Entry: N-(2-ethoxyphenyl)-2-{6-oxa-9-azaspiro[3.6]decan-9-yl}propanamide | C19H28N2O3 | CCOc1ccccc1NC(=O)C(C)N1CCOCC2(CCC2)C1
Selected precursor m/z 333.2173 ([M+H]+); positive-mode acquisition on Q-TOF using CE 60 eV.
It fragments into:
peak	mass	relative abundance	label
1	168.1392	1000	C10H18NO+
2	81.0706	958	C6H9+
3	70.0661	703	C4H8N+
4	79.0549	663	C6H7+
5	120.0452	587	C7H6NO+
6	100.0762	566	C5H10NO+
7	88.0765	402	C4H10NO+
8	136.0762	290	C8H10NO+
9	77.0391	214	C6H5+
10	140.1075	194	C8H14NO+
11	91.0552	179	C7H7+
12	84.0815	167	C5H10N+
13	109.0535	155	C6H7NO+
14	72.0815	135	C4H10N+
15	110.0967	127	C7H12N+
16	108.0818	88	C7H10N+
